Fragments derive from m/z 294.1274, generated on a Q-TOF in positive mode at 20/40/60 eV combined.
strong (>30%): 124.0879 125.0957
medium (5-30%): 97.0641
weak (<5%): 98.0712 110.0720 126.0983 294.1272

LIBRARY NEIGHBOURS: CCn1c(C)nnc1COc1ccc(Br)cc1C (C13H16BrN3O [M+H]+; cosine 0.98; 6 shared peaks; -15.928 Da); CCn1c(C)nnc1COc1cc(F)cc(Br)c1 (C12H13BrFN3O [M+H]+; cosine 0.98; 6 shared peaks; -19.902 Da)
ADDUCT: [M+H]+
NEUTRAL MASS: 293.1198
CANDIDATE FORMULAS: C12H13F2N7 (+0.3 ppm), C14H19N3O2S (+1.1 ppm), C11H20FN3O3S (-2.8 ppm), C16H20ClNO2 (+6.4 ppm); 28 CHNOPSFCl formulas within 10 ppm
FORMULA: C14H19N3O2S
FRAGMENTS: 124.0879 C6H10N3+
SMILES: CCn1c(C)nnc1CS(=O)c1ccc(COC)cc1
NAME: 4-ethyl-3-{[4-(methoxymethyl)benzenesulfinyl]methyl}-5-methyl-4H-1,2,4-triazole
